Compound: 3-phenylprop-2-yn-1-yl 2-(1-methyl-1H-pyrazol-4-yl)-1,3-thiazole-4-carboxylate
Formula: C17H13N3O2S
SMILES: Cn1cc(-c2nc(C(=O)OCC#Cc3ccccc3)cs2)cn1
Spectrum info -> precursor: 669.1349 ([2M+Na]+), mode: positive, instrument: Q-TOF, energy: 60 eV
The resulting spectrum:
mzs = [115.0545, 171.0920, 180.0597, 302.0721]
intensities = [0.32, 0.64, 1.00, 0.14]
label = ["C9H7+", "", "C8H10N3S+", "C16H13N3NaS+"]
